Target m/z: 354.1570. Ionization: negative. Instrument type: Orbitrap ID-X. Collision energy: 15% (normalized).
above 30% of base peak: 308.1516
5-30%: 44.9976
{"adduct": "[M+HCOO]-", "formula": "C17H19N5O", "fragments": "308.1516 C17H18N5O-", "rdbe": "11", "smiles": "COc1cccc(CCNc2cc(-n3ccnc3C)ncn2)c1"}
